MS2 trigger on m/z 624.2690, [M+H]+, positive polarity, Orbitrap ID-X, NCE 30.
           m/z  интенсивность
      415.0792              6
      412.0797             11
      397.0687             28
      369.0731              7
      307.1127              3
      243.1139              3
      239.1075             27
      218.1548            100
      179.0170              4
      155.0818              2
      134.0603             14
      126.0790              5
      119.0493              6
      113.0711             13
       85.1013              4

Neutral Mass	623.2600
Candidate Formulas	C39H42ClNO2S (-1.2 ppm), C22H43Cl2F3N9O2P (+1.7 ppm), C32H41N5O4S2 (+2.8 ppm), C35H37F4N3OS (+3.8 ppm), C27H47ClF4NO4PS (+4.7 ppm); 296 CHNOPSFCl formulas within 5 ppm
Formula	C32H41N5O4S2
Fragments	218.1548 C14H20NO+; 134.0603 C8H8NO+; 113.0711 C5H9N2O+
Class	Toluenes
Smiles	COc1cc(C)c(Sc2cnc(NC(=O)c3ccc(CNC(C)C(C)(C)C)cc3)s2)cc1C(=O)N1CCN(C(C)=O)CC1
